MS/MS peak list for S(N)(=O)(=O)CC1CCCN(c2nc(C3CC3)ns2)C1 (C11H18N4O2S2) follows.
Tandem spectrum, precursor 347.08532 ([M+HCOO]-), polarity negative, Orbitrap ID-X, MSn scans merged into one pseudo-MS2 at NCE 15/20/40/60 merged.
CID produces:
[61.97039, 39%] = NOS-; [63.96226, 15%] = O2S-; [64.97006, 6%] = HO2S-; [78.97323, 16%] = HNO2S-; [79.98099, 100%] = H2NO2S-; [140.02876, 6%] = C5H6N3S-; [220.09132, 5%] = C11H14N3S-; [301.07971, 87%] = C11H17N4O2S2-
